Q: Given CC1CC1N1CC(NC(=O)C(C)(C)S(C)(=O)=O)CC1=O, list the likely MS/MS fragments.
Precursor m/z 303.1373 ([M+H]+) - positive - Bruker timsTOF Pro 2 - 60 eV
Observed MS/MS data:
68.0502 109 C4H6N+
77.0390 142 C6H5+
80.0507 122 C5H6N+
82.0295 168 C4H4NO+
82.0662 459 C5H8N+
84.0446 324 C4H6NO+
85.0285 47
91.0553 74 C7H7+
93.0689 100 C7H9+
94.0664 197 C6H8N+
95.0375 221 C5H5NO+
96.0451 532 C5H6NO+
96.0832 53 C6H10N+
108.0814 242 C7H10N+
109.0555 69
110.0623 49
110.0980 999 C7H12N+
111.0688 121 C6H9NO+
138.0925 566 C8H12NO+
139.0886 88
Collision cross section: 166.1
